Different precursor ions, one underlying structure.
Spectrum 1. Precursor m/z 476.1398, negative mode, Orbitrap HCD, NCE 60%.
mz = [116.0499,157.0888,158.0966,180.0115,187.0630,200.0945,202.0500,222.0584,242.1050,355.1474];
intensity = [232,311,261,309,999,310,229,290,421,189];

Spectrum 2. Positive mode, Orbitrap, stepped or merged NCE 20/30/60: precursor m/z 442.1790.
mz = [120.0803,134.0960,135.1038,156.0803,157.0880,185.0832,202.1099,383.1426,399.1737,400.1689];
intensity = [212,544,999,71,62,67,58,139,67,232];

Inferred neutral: 441.1704 from 476.1398 as [M+Cl]-, 441.1717 from 442.1790 as [M+H]+
1. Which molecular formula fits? C23H27N3O4S
2. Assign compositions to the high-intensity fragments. from the [M+Cl]- precursor, 222.0584 C11H12NO2S-; 180.0115 C8H6NO2S-; 158.0966 C11H12N-; 157.0888 C11H11N-; 116.0499 C8H6N-
3. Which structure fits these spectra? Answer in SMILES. CCc1noc(NC(C)=O)c1-c1ccc(C)c(S(=O)(=O)Nc2c(C)cc(C)cc2C)c1
4. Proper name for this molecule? N-(3-ETHYL-4-{4-METHYL-3-[(2,4,6-TRIMETHYLPHENYL)SULFAMOYL]PHENYL}-1,2-OXAZOL-5-YL)ACETAMIDE
